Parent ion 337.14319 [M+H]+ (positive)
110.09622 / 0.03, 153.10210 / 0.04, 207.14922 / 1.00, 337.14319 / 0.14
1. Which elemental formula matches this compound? C16H21ClN4O2
2. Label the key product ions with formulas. 207.14922 C12H19N2O+; 153.10210 C8H13N2O+
3. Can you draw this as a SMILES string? O=C1C(N2CCC(Oc3ncc(Cl)cn3)CC2)CCN1C1CC1
4. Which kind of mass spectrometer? Orbitrap ID-X
5. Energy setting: 15% (normalized)
